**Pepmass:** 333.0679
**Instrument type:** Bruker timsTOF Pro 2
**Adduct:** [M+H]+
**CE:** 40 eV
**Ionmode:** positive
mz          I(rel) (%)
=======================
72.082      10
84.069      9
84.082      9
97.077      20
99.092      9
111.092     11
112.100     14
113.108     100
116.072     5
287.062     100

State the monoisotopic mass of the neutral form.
332.0598
What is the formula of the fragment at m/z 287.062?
C12H16ClN2O2S+
NEUTRAL_LOSSES:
CH2O2 (formic acid (or H2O + CO)) to 287.062
Predicted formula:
C13H17ClN2O4S
How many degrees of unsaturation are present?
6
Structural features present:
carboxylic acid, tertiary amine, sulfonamide, benzene ring, piperazine, aryl chloride
Propose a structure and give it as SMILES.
CC(C(=O)O)N1CCN(S(=O)(=O)c2ccc(Cl)cc2)CC1
